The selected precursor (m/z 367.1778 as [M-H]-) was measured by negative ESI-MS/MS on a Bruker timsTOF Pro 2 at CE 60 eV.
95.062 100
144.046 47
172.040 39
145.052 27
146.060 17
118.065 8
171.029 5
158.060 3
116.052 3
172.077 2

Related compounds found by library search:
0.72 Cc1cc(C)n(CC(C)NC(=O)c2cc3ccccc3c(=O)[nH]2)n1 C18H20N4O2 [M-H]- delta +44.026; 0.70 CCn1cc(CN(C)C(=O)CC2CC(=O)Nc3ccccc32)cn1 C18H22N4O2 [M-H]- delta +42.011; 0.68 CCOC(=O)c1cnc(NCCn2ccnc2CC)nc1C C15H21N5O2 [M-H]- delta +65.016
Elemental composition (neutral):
C20H24N4O3
Peak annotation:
172.040 C10H6NO2-; 158.060 C10H8NO-; 146.060 C9H8NO-; 144.046 C9H6NO-; 118.065 C8H8N-; 95.062 C5H7N2-
Neutral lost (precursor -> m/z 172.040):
C10H17N3O
Annotation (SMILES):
Cc1cc(C)n(CC2CN(C(=O)Cc3ccc4c(c3)NC(=O)C4)CCO2)n1
